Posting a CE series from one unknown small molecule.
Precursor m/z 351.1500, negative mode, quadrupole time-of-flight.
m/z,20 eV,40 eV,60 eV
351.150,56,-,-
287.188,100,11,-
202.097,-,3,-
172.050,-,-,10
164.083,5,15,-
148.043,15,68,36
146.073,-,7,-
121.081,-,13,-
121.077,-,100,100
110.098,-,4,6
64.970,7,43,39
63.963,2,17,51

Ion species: [M-H]-. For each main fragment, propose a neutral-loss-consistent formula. 164.083 C8H10N3O-, 148.043 C5H10NO2S-, 121.077 C7H9N2-, 64.970 HO2S-, 63.963 O2S-. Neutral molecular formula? C16H24N4O3S. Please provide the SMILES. CN(C)c1ccc(C(=O)N2CC(S(=O)(=O)NC3CCCC3)C2)cn1.
